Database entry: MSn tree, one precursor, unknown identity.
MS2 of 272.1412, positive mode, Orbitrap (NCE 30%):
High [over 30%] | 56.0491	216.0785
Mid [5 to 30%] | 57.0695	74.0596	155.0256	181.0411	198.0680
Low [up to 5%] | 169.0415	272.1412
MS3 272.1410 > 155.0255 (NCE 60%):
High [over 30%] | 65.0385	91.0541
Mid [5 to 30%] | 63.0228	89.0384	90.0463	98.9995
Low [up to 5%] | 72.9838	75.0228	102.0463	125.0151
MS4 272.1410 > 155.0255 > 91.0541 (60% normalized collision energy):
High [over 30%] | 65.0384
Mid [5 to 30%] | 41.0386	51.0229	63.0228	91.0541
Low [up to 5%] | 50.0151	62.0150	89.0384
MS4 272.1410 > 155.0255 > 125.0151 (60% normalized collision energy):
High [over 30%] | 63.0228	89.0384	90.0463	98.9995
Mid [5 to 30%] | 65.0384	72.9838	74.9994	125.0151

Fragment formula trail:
C14H23ClNO2+ -(C6H15NO)-> C8H8ClO+ -(CHClO)-> C7H7+
C14H23ClNO2+ -(C6H15NO)-> C8H8ClO+ -(CH2O)-> C7H6Cl+
adduct: [M+H]+
formula: C14H22ClNO2
class: Benzenoids > Phenol ethers
smiles: Cc1ccc(Cl)c(OCC(O)CNC(C)(C)C)c1
name: Bupranolol
